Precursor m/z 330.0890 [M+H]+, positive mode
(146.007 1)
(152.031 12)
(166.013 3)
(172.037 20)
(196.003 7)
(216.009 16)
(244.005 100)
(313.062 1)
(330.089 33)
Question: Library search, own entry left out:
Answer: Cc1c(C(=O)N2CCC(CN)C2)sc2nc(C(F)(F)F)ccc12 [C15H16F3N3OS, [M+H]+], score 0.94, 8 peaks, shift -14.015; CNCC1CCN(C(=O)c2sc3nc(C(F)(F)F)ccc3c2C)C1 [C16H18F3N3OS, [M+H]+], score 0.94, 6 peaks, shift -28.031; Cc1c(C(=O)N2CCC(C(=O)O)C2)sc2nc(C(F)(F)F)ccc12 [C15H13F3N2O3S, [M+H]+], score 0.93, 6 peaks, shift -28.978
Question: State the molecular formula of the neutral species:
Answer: C14H14F3N3OS
Question: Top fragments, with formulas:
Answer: 244.005 C10H5F3NOS+; 216.009 C9H5F3NS+
Question: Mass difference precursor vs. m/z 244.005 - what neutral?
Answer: C4H10N2
Question: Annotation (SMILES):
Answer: Cc1c(C(=O)N2CCC(N)C2)sc2nc(C(F)(F)F)ccc12
Question: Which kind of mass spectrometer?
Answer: Bruker timsTOF Pro 2
Question: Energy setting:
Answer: 20/40/60 eV combined
Question: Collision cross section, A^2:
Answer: 174.7
